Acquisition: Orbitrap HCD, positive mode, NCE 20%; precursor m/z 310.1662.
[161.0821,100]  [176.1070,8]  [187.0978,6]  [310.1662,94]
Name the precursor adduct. [M+H]+. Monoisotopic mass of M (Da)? 309.1590. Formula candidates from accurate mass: C17H19N5O (-0.1 ppm), C9H20F5N5O (+0.4 ppm), C9H23N7O3S (+2.0 ppm), C14H28FNOS2 (-2.3 ppm), C14H20FN5O2 (-3.8 ppm); 11 CHNOPSFCl formulas within 5 ppm. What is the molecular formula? C17H19N5O. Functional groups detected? methoxy, aniline nitrogen, benzene ring, piperazine, pyrazole. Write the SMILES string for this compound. COc1cccc(N2CCN(c3nccn4nccc34)CC2)c1.
